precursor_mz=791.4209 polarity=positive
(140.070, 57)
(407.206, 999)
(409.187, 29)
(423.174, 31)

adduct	[2M+Na]+
formula	C21H28N4O3
fragments	407.206 C21H28N4NaO3+
smiles	COc1ccc(OC)c(CCC(=O)N2CCC(c3n[nH]c(C4CC4)n3)CC2)c1
instrument	Bruker timsTOF Pro 2
collision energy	20/40/60 eV combined
